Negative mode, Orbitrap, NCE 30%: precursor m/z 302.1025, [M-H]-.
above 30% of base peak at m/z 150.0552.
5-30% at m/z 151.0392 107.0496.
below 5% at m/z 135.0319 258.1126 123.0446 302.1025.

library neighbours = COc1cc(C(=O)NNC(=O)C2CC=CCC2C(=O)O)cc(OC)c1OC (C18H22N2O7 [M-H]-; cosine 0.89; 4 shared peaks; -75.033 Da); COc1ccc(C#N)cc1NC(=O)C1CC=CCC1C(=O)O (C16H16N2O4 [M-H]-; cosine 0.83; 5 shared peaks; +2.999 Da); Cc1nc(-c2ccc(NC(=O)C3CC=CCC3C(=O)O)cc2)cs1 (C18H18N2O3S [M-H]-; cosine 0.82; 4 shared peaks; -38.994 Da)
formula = C16H17NO5
rdbe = 9
groups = carboxylic acid, ester, amide, methoxy, benzene ring
smiles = c1cc(C(=O)OC)ccc1NC(=O)C1CC=CCC1C(=O)O
